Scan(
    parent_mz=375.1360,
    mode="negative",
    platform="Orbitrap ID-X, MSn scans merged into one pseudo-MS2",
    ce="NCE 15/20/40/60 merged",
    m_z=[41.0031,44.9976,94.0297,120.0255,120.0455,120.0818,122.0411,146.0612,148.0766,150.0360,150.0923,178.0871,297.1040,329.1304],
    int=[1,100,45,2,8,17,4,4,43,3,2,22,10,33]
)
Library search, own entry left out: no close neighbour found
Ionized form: [M+HCOO]-
Which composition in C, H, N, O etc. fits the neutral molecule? C18H19FN2O3
Assign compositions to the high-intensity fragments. 329.1304 C18H18FN2O3-; 148.0766 C9H10NO-; 94.0297 C5H4NO-
Translate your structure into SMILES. COc1cc(=O)n2c(c1C(=O)NCc1ccc(F)cc1)CCCC2
